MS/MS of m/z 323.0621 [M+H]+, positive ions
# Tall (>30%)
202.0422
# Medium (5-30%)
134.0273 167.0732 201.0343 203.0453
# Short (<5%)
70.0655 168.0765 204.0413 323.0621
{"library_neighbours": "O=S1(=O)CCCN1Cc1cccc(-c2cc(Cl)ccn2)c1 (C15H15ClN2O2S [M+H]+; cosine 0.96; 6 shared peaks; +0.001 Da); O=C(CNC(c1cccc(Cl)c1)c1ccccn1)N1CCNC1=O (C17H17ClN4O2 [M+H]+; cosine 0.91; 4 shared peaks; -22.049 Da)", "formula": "C15H15ClN2O2S", "smiles": "O=S1(=O)CCCN1Cc1cccc(-c2ncccc2Cl)c1", "name": "2-{[3-(3-chloropyridin-2-yl)phenyl]methyl}-1lambda6,2-thiazolidine-1,1-dione", "instrument": "Bruker timsTOF Pro 2", "collision_energy": "40 eV", "ccs": "165.7"}
